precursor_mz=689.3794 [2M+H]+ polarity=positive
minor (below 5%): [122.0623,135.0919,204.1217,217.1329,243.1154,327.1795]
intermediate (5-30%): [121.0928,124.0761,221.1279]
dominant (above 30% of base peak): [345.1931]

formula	C18H24N4O3
fragments	345.1931 C18H25N4O3+; 221.1279 C12H17N2O2+; 217.1329 C13H17N2O+; 135.0919 C8H11N2+; 124.0761 C7H10NO+
smiles	COc1cncc(CN2CCCC(O)(Cc3nc(C4CC4)no3)C2)c1
instrument	Bruker timsTOF Pro 2
collision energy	stepped 20/40/60 eV
ccs	251.8
